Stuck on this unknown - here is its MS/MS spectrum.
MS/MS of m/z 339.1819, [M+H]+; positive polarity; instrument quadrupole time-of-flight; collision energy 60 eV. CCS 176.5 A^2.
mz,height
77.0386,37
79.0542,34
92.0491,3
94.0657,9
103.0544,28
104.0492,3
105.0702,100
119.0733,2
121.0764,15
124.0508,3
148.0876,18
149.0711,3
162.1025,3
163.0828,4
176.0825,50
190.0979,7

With [M+H]+ as the ion type, we get M = 339.1819 - 1.0073 = 338.1746.
Formula: C19H22N4O2, +1.0 ppm, RDBE 11 (one of 39 candidates at 10 ppm).
Interpretation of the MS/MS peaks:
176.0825 C9H10N3O+, loss of C10H13NO
105.0702 C8H9+, loss of C11H14N4O2
103.0544 C8H7+, loss of C11H16N4O2
79.0542 C6H7+, loss of C13H16N4O2
77.0386 C6H5+, loss of C13H18N4O2; phenyl
Putative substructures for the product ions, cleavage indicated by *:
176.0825 *Cc1c(C)nc2cc(O)nn2c1C
105.0702 *C(C)c1ccccc1
103.0544 *C(C)c1ccccc1
79.0542 *c1ccccc1
Compound: c1ccccc1C(C)NC(=O)CCc1c(C)nc2cc(O)nn2c1C; Formula: C19H22N4O2
